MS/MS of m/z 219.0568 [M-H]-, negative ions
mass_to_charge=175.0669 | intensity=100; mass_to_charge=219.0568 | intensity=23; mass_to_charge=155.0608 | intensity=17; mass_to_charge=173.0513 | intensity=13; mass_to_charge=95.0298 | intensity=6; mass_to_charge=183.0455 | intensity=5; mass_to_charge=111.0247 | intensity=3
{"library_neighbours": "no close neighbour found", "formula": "C11H9FN2O2", "precursor_ion": "C11H8FN2O2-", "smiles": "Cn1cncc1-c1cc(F)ccc1C(=O)O", "instrument": "Orbitrap ID-X", "collision_energy": "NCE 15"}
